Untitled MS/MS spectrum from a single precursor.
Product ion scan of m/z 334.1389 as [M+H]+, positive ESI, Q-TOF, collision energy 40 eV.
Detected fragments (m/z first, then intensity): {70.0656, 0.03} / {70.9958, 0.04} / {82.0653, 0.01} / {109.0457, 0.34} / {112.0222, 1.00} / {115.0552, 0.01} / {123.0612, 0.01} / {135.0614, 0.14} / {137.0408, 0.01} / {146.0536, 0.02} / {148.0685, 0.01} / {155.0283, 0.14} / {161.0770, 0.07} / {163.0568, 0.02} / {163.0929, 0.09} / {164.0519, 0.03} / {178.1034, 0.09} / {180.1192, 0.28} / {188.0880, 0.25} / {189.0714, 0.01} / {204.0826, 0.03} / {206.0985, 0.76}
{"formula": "C17H20FN3OS", "rdbe": "9", "smiles": "Cc1nc(CNC(=O)N2CCCC2Cc2cccc(F)c2)cs1"}
